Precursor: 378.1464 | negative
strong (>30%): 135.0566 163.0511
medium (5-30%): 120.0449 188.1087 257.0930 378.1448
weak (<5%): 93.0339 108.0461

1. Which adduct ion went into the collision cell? [M-H]-
2. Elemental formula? C21H21N3O4
3. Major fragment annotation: 257.0930 C14H13N2O3-, 188.1087 C12H14NO-, 163.0511 C8H7N2O2-, 135.0566 C7H7N2O-, 120.0449 C7H6NO-
4. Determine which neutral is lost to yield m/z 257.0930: C7H7NO
5. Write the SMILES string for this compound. Cn1c(=O)oc2ccc(NC(=O)C3CCN(C(=O)c4ccccc4)CC3)cc21
6. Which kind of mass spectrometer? Bruker timsTOF Pro 2
7. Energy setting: 40 eV
8. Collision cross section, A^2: 201.3
